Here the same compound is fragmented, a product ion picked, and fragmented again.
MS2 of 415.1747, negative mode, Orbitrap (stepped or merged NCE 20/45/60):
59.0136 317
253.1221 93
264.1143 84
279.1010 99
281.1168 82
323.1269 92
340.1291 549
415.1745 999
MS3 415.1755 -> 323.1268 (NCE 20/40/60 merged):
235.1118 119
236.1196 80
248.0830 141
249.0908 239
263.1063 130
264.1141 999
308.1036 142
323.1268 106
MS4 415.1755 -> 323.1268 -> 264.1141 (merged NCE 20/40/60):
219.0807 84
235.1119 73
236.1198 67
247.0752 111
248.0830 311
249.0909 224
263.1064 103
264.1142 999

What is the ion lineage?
C23H27O7- -(C3H8O3)-> C20H19O4- -(C2H3O2)-> C18H16O2-
Adduct	[M-H]-
Formula	C23H28O7
Class	Lipids and lipid-like molecules > Steroids and steroid derivatives
Np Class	Terpenoids / Diterpenoids / Abeoabietane diterpenoids
Smiles	COC(=O)C1(C)C(=O)C=CC2(C)c3c(O)cc(C(C)C)cc3C(O)C(OC(C)=O)C12
Reported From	Leonurus sibiricus, Chaiturus marrubiastrum
